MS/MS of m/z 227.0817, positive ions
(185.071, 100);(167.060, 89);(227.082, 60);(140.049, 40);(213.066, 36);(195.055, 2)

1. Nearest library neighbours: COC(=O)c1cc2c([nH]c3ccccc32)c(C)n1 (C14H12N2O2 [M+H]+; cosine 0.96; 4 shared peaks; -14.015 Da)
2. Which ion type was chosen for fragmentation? [M+H]+
3. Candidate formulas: C13H10N2O2 (+0.9 ppm), C6H10N8S (-2.2 ppm), C8H13F3N2S (-3.2 ppm); 8 CHNOPSFCl formulas within 5 ppm
4. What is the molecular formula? C13H10N2O2
5. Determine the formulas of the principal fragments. 213.066 C12H9N2O2+; 185.071 C11H9N2O+; 167.060 C11H7N2+
6. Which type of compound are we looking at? Alkaloids and derivatives / Harmala alkaloids
7. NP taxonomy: Alkaloids; Tryptophan alkaloids; Carboline alkaloids
8. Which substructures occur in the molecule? ester; methoxy; benzene ring; pyridine; indole
9. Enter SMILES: COC(=O)c1nccc2c1[nH]c1ccccc12
10. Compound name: Methyl 9H-pyrido(3,4-b)indole-1-carboxylate
11. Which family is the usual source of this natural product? Simaroubaceae
12. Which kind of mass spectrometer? Orbitrap ID-X
13. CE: NCE 20/30/60 merged
